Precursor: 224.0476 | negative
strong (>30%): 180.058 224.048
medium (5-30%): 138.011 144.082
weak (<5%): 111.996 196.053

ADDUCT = [M-H]-
FORMULA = C11H12ClNO2
NEUTRAL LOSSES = CO2 (carbon dioxide) to 180.058
SMILES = CC1(C)C(C(=O)O)C1c1ccncc1Cl
INSTRUMENT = Orbitrap ID-X
COLLISION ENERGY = merged NCE 20/30/60
